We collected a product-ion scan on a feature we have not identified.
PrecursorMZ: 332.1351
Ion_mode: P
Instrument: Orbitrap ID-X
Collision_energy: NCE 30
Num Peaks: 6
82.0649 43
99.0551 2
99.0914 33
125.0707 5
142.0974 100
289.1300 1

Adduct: [M+H]+
Formula: C15H17N5O4
Rdbe: 10
Smiles: NC(=O)NC1CCN(Cc2nc(-c3ccc4c(c3)OCO4)no2)C1
